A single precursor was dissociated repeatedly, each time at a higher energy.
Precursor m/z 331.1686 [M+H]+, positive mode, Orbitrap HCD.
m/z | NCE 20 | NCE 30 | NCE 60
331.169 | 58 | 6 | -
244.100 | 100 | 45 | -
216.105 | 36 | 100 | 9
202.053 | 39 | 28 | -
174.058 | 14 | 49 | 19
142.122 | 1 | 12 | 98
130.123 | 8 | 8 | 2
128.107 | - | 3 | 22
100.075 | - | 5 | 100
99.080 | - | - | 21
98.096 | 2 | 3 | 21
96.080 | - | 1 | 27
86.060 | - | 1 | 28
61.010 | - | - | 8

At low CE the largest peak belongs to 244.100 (C11H18NO3S+); by high CE, 100.075 (C5H10NO+) is largest.
FRAGMENTS: 244.100 C11H18NO3S+; 216.105 C10H18NO2S+; 202.053 C8H12NO3S+; 174.058 C7H12NO2S+; 142.122 C8H16NO+; 128.107 C7H14NO+; 100.075 C5H10NO+; 99.080 C6H11O+
FORMULA: C15H26N2O4S
SMILES: COC1CN(C(=O)CSCC(=O)N2CCOCC2)CCC1C
